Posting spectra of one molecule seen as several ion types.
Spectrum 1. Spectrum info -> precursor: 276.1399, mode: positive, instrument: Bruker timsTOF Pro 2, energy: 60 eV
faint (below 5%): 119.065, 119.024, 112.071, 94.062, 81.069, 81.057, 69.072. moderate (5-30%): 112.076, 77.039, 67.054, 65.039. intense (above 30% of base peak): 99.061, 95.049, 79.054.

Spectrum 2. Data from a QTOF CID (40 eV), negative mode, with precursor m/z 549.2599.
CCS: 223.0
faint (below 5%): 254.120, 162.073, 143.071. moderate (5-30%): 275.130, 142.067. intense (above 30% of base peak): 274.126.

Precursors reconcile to 275.1326 from 276.1399 as [M+H]+, 275.1336 from 549.2599 as [2M-H]-.
{"formula": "C13H19F2NO3", "fragments": "from the [M+H]+ precursor, 99.061 C6H8F+, 95.049 C6H7O+, 79.054 C6H7+, 77.039 C6H5+, 67.054 C5H7+", "smiles": "C1(C(=O)NC2CCCC2C(=O)O)CCC(F)(F)CC1"}
